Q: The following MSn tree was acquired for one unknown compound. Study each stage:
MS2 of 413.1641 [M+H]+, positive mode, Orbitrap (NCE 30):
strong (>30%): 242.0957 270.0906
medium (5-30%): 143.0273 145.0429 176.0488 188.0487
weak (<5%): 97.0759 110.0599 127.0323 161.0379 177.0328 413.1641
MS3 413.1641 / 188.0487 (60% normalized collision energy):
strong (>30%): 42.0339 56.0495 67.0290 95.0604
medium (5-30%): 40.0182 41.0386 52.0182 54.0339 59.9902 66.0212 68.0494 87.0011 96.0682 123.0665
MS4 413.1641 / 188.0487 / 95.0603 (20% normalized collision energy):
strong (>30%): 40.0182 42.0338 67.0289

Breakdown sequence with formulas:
C21H25N4O3S+, minus C15H15NO gives C6H10N3O2S+, minus CH3NO2S gives C5H7N2+
formula: C21H24N4O3S
smiles: CCn1cnc(S(=O)(=O)N2CCC(C(=O)Nc3cccc4ccccc34)CC2)c1
name: 1-[(1-ETHYL-1H-IMIDAZOL-4-YL)SULFONYL]-N-(NAPHTHALEN-1-YL)PIPERIDINE-4-CARBOXAMIDE
